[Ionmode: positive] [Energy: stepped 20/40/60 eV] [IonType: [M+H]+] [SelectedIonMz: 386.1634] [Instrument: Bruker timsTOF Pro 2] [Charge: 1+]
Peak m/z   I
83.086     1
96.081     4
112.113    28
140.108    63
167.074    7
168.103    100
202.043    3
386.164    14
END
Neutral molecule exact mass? 385.1557. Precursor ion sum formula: C21H25ClN3O2+. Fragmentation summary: 202.043 C12H9ClN+, 168.103 C9H14NO2+, 167.074 C12H9N+, 140.108 C8H14NO+, 112.113 C7H14N+, 96.081 C6H10N+. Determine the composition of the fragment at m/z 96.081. C6H10N+. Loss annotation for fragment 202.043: C9H16N2O2. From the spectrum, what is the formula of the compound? C21H24ClN3O2. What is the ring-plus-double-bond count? 11. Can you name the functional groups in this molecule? amide, lactam, benzene ring, pyridine, aryl chloride. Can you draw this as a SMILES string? O=C(CN1CCCCCCC1=O)NC(c1cccc(Cl)c1)c1ccccn1.
